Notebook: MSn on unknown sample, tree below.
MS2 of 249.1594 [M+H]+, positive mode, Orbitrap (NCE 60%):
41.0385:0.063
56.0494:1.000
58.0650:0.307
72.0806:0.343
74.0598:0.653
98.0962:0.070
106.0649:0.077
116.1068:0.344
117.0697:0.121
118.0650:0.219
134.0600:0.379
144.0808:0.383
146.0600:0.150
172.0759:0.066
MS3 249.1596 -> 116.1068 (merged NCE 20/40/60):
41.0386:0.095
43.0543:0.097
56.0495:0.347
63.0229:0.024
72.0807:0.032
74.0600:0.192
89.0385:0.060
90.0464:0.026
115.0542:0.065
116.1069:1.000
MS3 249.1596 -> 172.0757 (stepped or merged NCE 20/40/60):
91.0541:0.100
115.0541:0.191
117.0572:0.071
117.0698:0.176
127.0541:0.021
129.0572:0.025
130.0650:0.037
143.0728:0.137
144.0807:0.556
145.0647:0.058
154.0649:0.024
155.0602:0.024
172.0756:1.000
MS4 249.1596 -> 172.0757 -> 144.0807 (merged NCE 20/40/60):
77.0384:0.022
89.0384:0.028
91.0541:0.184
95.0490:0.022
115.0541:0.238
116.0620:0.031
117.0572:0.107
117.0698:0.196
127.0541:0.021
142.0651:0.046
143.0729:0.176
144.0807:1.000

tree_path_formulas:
C14H21N2O2+ -(C8H7NO)-> C6H14NO+
C14H21N2O2+ -(C3H11NO)-> C11H10NO+ -(CO)-> C10H10N+
1. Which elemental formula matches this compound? C14H20N2O2
2. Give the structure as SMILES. CC(C)NCC(O)COc1cccc2[nH]ccc12
3. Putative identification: pindolol
